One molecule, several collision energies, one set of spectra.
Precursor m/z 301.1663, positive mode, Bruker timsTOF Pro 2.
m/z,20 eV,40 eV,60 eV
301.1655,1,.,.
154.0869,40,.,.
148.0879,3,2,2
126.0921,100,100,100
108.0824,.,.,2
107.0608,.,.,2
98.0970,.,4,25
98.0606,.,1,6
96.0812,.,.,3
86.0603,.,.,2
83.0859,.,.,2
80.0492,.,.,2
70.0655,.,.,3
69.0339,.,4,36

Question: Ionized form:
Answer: [M+H]+
Question: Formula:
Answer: C16H20N4O2
Question: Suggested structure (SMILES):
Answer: CCC(C(=O)Nc1ccc2c(C)n[nH]c2c1)N1CCCC1=O
